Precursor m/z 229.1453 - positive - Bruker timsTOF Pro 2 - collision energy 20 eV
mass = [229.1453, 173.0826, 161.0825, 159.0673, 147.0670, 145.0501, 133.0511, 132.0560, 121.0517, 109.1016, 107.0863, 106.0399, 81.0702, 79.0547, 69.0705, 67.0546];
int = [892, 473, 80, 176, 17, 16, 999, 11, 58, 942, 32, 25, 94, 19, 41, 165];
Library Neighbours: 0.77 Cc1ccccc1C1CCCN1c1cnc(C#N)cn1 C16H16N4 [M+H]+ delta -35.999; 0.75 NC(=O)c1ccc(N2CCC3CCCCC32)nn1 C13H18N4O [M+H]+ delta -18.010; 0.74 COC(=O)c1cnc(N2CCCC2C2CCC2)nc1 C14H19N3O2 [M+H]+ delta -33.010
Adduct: [M+H-H2O]+
Formula: C13H18N4O
Smiles: CC(C)C(O)C1(CNc2cnc(C#N)cn2)CC1
Name: 5-({[1-(1-hydroxy-2-methylpropyl)cyclopropyl]methyl}amino)pyrazine-2-carbonitrile
